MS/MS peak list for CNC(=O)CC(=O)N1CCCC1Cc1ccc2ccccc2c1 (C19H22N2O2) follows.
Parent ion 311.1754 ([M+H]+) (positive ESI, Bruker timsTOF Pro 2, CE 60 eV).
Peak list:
S [30-100%]:
141.0705 [C11H9+]
M [5-30%]:
70.0653 [C4H8N+] / 115.0547 / 152.0626 [C12H8+] / 153.0695 [C12H9+] / 165.0705 [C13H9+] / 167.0856 [C13H11+] / 178.0768 [C14H10+]
